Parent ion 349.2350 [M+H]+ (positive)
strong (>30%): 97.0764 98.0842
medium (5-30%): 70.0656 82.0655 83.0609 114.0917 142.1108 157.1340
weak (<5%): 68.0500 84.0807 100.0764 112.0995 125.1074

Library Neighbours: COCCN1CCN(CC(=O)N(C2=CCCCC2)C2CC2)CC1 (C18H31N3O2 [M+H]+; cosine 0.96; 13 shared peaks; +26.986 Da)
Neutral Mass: 348.2274
Formula: C17H28N6O2
Smiles: COCCN1CCN(CC(=O)N2CCN(c3cnccn3)CC2)CC1
Instrument: Bruker timsTOF Pro 2
Collision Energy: 60 eV
Ccs: 188.1
